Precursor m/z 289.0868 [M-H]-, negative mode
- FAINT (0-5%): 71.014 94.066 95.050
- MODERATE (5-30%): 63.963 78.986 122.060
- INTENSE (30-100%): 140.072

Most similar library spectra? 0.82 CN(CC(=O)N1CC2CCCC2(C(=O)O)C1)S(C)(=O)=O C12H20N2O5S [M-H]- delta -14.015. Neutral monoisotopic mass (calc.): 290.0936. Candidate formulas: C11H18N2O5S (+1.5 ppm), C8H16F2N2O7 (+5.2 ppm), C17H13F3O (+7.7 ppm); 49 CHNOPSFCl formulas within 10 ppm. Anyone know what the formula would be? C11H18N2O5S. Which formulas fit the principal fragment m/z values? 140.072 C7H10NO2-, 122.060 C7H8NO-, 78.986 CH3O2S-, 63.963 O2S-. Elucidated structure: CN(CC(=O)N1C2CCC1C(C(=O)O)C2)S(C)(=O)=O. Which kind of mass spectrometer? Bruker timsTOF Pro 2. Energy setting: 60 eV. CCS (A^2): 164.2.
